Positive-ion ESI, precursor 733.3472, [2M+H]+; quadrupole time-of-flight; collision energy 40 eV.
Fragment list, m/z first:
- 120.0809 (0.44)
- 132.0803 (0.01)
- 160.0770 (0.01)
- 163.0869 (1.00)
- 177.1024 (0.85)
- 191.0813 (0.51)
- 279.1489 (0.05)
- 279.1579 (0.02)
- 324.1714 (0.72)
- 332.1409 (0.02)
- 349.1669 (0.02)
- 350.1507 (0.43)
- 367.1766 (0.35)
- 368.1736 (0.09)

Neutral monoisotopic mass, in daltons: 366.1692
Candidate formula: C20H22N4O3
What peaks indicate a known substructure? 120.0809 = phenylalanine immonium
Elucidated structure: NC(=O)NC(Cc1ccccc1)C(=O)NC1CCN(c2ccccc2)C1=O
